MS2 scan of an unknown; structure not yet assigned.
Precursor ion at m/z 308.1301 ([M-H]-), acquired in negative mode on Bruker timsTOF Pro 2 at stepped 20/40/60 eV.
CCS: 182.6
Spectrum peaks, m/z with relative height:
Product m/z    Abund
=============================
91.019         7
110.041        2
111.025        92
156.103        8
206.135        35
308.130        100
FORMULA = C16H20FNO4
SMILES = O=C(O)CC1CCCN(C(=O)COc2cccc(F)c2)CC1
